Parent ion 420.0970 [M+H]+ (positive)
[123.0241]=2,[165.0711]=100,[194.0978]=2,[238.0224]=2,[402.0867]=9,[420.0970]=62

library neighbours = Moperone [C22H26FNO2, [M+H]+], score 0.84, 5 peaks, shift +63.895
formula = C21H23BrFNO2
class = Organic oxygen compounds > Organooxygen compounds > Carbonyl compounds
smiles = O=C(CCCN1CCC(O)(c2ccc(Br)cc2)CC1)c1ccc(F)cc1
name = bromperidol
instrument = Orbitrap ID-X
collision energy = 20% (normalized)
